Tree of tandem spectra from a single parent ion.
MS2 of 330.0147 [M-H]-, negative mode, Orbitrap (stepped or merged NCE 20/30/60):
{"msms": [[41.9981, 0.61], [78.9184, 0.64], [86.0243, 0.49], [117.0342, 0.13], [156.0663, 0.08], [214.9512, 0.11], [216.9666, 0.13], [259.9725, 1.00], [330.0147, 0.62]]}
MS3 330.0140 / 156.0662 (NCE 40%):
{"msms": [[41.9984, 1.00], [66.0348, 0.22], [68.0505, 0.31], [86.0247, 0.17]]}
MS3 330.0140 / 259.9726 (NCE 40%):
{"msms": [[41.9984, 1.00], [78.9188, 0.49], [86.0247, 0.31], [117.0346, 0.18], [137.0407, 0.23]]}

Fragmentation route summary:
C13H14BrFNO3-, minus C6H4BrF gives C7H10NO3-
C13H14BrFNO3-, minus C4H6O gives C9H8BrFNO2-
FORMULA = C13H15BrFNO3
SMILES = CC(O)(C(=O)NC1CC(O)C1)c1ccc(F)c(Br)c1
